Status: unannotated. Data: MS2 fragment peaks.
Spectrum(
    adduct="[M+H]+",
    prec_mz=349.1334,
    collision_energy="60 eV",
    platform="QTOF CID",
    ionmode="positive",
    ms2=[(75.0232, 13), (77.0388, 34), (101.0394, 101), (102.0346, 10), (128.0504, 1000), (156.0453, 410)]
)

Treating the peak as [M+H]+ leaves a neutral of 349.1334 - 1.0073 = 348.1261 Da.
86 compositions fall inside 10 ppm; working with C16H20N4O3S (+1.5 ppm; RDBE 9).
The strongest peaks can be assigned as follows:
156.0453 C10H6NO+, loss of C6H15N3O2S
128.0504 C9H6N+, loss of C7H15N3O3S
77.0388 C6H5+, loss of C10H16N4O3S; phenyl
Pieces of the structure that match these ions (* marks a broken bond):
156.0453 *C(=O)c1cccc2cccnc12
128.0504 *c1cccc2cccnc12
So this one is N,N-dimethyl-4-(quinoline-8-carbonyl)piperazine-1-sulfonamide, C16H20N4O3S, with SMILES CN(C)S(=O)(=O)N1CCN(C(=O)c2cccc3cccnc23)CC1.
